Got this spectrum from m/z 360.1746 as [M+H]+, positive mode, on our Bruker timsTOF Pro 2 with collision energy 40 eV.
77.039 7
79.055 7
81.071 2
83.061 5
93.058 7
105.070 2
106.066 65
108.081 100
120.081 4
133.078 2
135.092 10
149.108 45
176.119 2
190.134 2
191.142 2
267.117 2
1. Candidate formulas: C19H25N3O2S (+1.6 ppm), C14H20F3N7O (-2.3 ppm), C16H26F5NS (-9.2 ppm); 65 CHNOPSFCl formulas within 10 ppm
2. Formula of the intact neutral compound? C19H25N3O2S
3. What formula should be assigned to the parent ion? C19H26N3O2S+
4. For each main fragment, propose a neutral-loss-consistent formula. 149.108 C9H13N2+; 135.092 C8H11N2+; 108.081 C7H10N+; 106.066 C7H8N+; 77.039 C6H5+
5. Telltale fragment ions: 77.039 = phenyl
6. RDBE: 9
7. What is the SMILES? Cc1cncc(CN2CCN(S(=O)(=O)c3cc(C)ccc3C)CC2)c1
